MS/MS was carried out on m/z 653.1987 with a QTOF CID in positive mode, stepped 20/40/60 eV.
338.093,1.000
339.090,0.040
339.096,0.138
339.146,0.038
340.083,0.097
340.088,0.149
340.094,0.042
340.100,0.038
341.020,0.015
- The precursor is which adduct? [2M+Na]+
- What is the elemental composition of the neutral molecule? C15H19ClFNO3
- State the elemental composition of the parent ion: C30H38Cl2F2N2NaO6+
